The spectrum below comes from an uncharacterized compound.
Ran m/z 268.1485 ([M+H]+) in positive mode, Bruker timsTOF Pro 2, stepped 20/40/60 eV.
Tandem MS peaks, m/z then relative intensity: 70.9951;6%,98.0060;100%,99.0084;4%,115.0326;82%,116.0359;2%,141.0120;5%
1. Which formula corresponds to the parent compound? C13H21N3OS
2. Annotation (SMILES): CCC1(CNC(=O)NCc2cscn2)CCCC1
